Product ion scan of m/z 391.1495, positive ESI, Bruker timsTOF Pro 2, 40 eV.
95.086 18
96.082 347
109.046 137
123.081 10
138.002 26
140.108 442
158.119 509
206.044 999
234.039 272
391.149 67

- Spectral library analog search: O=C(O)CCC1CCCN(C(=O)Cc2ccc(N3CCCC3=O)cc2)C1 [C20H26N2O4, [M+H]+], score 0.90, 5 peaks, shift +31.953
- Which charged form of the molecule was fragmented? [M+H]+
- Formulas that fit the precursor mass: C20H23FN2O3S (+2.3 ppm), C25H20F2O2 (-2.3 ppm), C17H22ClF3N4O (-3.1 ppm), C18H23ClN6S (+7.4 ppm); 137 CHNOPSFCl formulas within 10 ppm
- Formula: C20H23FN2O3S
- Peak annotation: 234.039 C12H9FNOS+, 206.044 C11H9FNS+, 158.119 C8H16NO2+, 140.108 C8H14NO+, 109.046 C7H6F+, 96.082 C6H10N+
- Hallmark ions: 109.046 = fluorobenzyl
- Determine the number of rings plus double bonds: 10
- Annotation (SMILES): O=C(O)CCC1CCCN(C(=O)Cc2csc(Cc3ccc(F)cc3)n2)C1
